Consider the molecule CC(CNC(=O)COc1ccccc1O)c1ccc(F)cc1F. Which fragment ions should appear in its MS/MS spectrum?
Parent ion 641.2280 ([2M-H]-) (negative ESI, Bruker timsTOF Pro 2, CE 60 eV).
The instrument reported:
81.034 11 C5H5O-
108.021 76 C6H4O2-
109.029 12 C6H5O2-
121.030 8
123.045 56 C7H7O2-
148.056 7 C9H7FN-
149.024 100 C8H5O3-
150.072 75 C9H9FN-
166.050 5 C8H8NO3-
174.071 5 C11H9FN-
238.068 4
242.099 7 C15H13FNO-
Collision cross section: 236.1
